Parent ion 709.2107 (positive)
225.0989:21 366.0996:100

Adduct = [2M+Na]+
Formula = C16H17N5O2S
Instrument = Bruker timsTOF Pro 2
Collision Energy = stepped 20/40/60 eV
Ccs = 264.7
